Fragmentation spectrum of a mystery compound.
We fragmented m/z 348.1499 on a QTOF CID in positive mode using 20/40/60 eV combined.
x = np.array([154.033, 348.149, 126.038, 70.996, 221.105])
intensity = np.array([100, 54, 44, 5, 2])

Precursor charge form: [M+H]+. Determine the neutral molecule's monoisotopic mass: 347.1416. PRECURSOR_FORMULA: C16H22N5O2S+. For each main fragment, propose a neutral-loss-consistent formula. 154.033 C7H8NOS+; 126.038 C6H8NS+. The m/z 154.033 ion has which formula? C7H8NOS+. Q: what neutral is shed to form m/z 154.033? C9H14N4O. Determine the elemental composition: C16H21N5O2S. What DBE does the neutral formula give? 9. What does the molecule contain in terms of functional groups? amide, methoxy, aniline nitrogen, piperazine, thiazole, pyrimidine. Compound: 2-[4-(2-ethyl-4-methyl-1,3-thiazole-5-carbonyl)piperazin-1-yl]-4-methoxypyrimidine. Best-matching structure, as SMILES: CCc1nc(C)c(C(=O)N2CCN(c3nccc(OC)n3)CC2)s1.
